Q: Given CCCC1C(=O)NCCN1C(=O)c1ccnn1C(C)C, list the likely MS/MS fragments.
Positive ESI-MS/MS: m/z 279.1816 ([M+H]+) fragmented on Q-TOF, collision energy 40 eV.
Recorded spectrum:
# m/z	intensity	Annotation
94.0405	29	C4H4N3+
95.0245	48	C4H3N2O+
98.0966	2	C6H12N+
138.0671	100	C6H8N3O+
